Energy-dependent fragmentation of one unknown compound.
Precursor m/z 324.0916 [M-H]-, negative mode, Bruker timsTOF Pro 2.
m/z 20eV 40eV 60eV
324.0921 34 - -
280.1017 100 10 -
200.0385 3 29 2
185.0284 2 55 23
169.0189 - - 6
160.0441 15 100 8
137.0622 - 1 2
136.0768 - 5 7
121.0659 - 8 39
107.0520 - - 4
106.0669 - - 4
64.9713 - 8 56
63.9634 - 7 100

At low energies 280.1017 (C14H18NO3S-) dominates the spectrum; 63.9634 (O2S-) does so at high energies.
1. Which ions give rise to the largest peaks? 280.1017 C14H18NO3S-, 200.0385 C8H10NO3S-, 185.0284 C8H9O3S-, 160.0441 C6H10NO2S-, 121.0659 C8H9O-, 64.9713 HO2S-, 63.9634 O2S-
2. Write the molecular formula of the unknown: C15H19NO5S
3. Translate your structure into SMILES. COCc1cc(C(=O)O)cc(S(=O)(=O)N2CC=C(C)CC2)c1
